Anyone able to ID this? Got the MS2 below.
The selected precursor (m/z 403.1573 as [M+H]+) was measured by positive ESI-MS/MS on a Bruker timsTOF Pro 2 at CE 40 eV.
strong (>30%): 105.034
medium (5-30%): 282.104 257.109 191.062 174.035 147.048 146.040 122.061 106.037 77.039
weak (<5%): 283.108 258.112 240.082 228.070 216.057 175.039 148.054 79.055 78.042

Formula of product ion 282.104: C16H13FN3O+
Formula: C23H19FN4O2
Count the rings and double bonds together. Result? 16
Inferred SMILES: O=C(NC1(c2noc(-c3cnc4c(F)cccc4c3)n2)CCCC1)c1ccccc1
